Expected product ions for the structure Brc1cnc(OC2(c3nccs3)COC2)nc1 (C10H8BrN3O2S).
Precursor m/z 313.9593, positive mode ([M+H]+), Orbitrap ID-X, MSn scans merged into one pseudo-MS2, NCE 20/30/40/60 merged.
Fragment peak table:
strong (>30%): 58.9949 140.0165 [C6H6NOS+]
medium (5-30%): 110.0059 [C5H4NS+] 111.0137 [C5H5NS+] 112.0215 [C5H6NS+] 124.0215 [C6H6NS+] 174.9503 [C4H4BrN2O+]
weak (<5%): 57.9871
